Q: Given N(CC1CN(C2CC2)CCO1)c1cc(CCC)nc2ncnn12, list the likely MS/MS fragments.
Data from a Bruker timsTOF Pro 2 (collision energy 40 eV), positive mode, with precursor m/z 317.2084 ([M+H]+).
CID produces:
             m/z (Th)    Relative intensity            Annotation
-----------------------------------------------------------------
              84.0811                    12               C5H10N+
              96.0812                    17               C6H10N+
              98.0968                    24               C6H12N+
             114.0917                    14              C6H12NO+
             137.0829                    11
             138.0920                    22              C8H12NO+
             140.1077                    46              C8H14NO+
             163.0988                   100              C8H11N4+
             190.1101                    91              C9H12N5+
             204.1249                     9             C10H14N5+
             216.1250                    31             C11H14N5+
             218.1408                    11             C11H16N5+
